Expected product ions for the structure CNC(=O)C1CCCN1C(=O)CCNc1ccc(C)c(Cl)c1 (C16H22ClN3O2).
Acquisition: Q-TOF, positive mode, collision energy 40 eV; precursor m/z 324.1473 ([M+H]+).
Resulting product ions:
m/z (Th)|int|Ion
70.066|663|C4H8N+
91.055|34|C7H7+
112.077|435|C6H10NO+
118.066|23|C8H8N+
119.075|24|C8H9N+
129.103|135|C6H13N2O+
140.071|42|C7H10NO2+
154.043|999|C8H9ClN+
